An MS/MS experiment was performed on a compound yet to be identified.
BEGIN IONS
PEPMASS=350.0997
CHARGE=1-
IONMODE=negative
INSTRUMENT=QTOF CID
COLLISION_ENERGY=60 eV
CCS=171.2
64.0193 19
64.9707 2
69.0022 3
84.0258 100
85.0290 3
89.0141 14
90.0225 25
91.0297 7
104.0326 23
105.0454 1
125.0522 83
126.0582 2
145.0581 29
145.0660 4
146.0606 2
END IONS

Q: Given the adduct [M-H]-, what is the neutral mass? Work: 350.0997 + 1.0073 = 351.1070 Da.
formula_candidates=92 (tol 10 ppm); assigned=C13H19F2N3O4S; error=+1.5 ppm; rdbe=5
Interpretation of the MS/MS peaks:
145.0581 C6H7F2N2-, loss of C7H11NO4S
125.0522 C6H6FN2-, loss of C7H12FNO4S
Fragment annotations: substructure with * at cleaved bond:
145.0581 *c1c(C(F)F)c(C)nn1C
Record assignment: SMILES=C1CCN(S(=O)(=O)c2c(C(F)F)c(C)nn2C)C(C(=O)O)C1C; formula=C13H19F2N3O4S
